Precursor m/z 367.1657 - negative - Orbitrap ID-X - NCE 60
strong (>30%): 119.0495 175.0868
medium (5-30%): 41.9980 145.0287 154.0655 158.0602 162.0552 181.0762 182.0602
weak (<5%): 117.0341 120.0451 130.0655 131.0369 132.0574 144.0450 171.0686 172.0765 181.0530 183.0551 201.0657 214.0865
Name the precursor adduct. [M-H]-. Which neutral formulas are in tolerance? C15H25N6O3P (+1.1 ppm), C21H24N2O4 (-1.7 ppm), C16H33ClN2OS2 (+1.9 ppm); 35 CHNOPSFCl formulas within 5 ppm. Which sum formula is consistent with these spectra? C21H24N2O4.
